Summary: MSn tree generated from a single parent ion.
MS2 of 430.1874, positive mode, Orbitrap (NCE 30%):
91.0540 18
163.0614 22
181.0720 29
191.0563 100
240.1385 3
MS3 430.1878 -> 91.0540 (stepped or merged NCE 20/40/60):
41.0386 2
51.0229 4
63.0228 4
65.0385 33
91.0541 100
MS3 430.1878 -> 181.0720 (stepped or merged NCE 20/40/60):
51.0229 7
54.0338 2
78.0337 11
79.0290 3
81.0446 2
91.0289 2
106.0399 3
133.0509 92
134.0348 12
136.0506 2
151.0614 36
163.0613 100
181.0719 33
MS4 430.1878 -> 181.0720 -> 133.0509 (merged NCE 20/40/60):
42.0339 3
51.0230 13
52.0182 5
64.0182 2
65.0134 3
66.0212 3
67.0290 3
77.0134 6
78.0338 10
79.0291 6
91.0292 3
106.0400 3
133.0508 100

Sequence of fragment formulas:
C24H24N5O3+ -(C17H17N5O3)-> C7H7+
What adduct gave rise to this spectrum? [M+H-H2O]+. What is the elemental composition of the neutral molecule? C24H25N5O4. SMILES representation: COc1cccc(C(O)CN(Cc2ccccc2)C(=O)Cn2cnc3c(cnn3C)c2=O)c1.
